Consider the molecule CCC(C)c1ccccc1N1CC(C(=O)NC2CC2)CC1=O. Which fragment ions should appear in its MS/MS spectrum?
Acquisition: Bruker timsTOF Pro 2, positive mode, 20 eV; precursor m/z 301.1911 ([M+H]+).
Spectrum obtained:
# abundant [over 30%]
106.066, 162.129, 245.129, 301.191
# less abundant [5 to 30%]
140.071
# low abundance [up to 5%]
160.077, 188.071
CCS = 172.7
